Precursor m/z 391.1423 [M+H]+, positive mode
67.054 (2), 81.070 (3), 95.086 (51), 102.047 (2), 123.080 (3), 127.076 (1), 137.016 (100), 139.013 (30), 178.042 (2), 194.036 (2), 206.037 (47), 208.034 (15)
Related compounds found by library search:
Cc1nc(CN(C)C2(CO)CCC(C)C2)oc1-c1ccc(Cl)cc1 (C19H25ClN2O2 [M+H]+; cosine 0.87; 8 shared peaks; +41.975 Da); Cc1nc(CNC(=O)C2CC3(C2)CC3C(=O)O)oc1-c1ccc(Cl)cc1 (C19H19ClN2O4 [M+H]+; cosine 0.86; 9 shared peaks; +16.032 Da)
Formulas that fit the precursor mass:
C20H23ClN2O4 (+1.0 ppm), C20H22O8 (+9.1 ppm), C10H27ClN8O2S2 (-9.4 ppm); 142 CHNOPSFCl formulas within 10 ppm
Which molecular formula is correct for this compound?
C20H23ClN2O4
Main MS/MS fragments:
206.037 C11H9ClNO+; 95.086 C7H11+; 81.070 C6H9+
Unsaturation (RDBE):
10
Notes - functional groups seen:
carboxylic acid; amide; benzene ring; aryl chloride
Library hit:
4-[({[5-(4-chlorophenyl)-4-methyl-1,3-oxazol-2-yl]methyl}carbamoyl)methyl]cyclohexane-1-carboxylic acid
Compound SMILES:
C1CC(CC(=O)NCc2nc(C)c(-c3ccc(Cl)cc3)o2)CCC1C(=O)O
Instrument:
Bruker timsTOF Pro 2
Energy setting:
40 eV
CCS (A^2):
205.5
